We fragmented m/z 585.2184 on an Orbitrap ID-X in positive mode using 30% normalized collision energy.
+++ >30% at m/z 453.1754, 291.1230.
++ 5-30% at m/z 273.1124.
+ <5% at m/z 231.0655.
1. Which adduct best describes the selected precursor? [M+H]+
2. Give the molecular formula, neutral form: C27H36O14
3. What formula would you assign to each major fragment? 453.1754 C22H29O10+, 291.1230 C16H19O5+, 273.1124 C16H17O4+
4. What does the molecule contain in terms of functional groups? alcohol; methoxy; glycoside; benzene ring
5. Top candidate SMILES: COc1c2c(cc3oc(C)cc(=O)c13)OC(C(C)(C)OC1OC(COC3OCC(O)(CO)C3O)C(O)C(O)C1O)C2
